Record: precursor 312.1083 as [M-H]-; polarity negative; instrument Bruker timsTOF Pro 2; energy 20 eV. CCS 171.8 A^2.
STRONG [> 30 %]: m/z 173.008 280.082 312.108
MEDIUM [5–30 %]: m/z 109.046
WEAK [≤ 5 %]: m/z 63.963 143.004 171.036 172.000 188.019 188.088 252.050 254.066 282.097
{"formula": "C15H20FNO3S", "rdbe": "6", "smiles": "COC1CC(NS(=O)(=O)Cc2cccc(F)c2)C12CCC2"}
